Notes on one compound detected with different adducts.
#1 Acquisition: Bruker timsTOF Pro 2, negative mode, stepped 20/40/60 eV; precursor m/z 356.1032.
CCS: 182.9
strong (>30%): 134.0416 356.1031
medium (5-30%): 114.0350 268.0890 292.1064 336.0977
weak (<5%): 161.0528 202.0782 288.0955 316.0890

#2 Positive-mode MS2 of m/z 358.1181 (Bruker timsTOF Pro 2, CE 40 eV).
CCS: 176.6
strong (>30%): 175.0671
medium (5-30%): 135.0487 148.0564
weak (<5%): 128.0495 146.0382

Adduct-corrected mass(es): 357.1105 from 356.1032 as [M-H]-, 357.1108 from 358.1181 as [M+H]+.
Which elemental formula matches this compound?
C16H15F4N3O2
For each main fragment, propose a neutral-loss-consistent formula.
from the [M-H]- precursor, 336.0977 C16H13F3N3O2-; 292.1064 C15H13F3N3-; 268.0890 C15H11FN3O-
Proposed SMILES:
O=C(O)C1CN(Cc2ccn(-c3ccc(F)cc3)n2)CC1C(F)(F)F
